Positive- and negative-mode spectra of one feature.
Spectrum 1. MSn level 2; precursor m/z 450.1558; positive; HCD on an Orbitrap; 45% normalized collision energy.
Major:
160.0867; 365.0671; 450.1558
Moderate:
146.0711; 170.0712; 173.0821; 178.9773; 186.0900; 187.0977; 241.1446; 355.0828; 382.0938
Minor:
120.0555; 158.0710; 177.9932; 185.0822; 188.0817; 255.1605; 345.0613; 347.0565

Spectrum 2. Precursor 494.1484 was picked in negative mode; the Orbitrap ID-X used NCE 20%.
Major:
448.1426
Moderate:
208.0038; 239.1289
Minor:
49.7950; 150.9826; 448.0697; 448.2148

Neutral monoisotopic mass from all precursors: 449.1485 from 450.1558 as [M+H]+, 449.1502 from 494.1484 as [M+HCOO]-.
formula	C21H22F3N5OS
fragments	from the [M+HCOO]- precursor, 448.1426 C21H21F3N5OS-; 208.0038 C10H4F2NS-
smiles	C12(CCN(C(=O)c3ccc(C(F)(F)F)s3)C1)Nc1cccnc1N=C2NC1CCCC1
